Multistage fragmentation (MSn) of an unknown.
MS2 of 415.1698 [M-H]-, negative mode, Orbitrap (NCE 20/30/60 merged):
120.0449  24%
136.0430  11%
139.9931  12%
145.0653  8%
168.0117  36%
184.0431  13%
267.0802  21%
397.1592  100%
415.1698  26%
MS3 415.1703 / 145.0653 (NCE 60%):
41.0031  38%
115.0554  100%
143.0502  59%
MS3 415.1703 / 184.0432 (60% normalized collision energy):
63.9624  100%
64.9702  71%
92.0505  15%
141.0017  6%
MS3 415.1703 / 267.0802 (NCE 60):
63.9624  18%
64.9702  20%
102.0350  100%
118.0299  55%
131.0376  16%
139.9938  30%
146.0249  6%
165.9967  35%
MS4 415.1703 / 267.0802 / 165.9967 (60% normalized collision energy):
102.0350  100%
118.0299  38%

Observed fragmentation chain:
C22H27N2O4S-, minus C12H18N2O3S gives C10H9O-
C22H27N2O4S-, minus C14H17NO2 gives C8H10NO2S-
C22H27N2O4S-, minus C10H12O gives C12H15N2O3S-, minus C5H11NO gives C7H4NO2S-
Question: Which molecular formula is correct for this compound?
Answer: C22H28N2O4S
Question: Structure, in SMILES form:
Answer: CCN(CC)S(=O)(=O)c1ccc(CNC(=O)C2(O)CCc3ccccc3C2)cc1
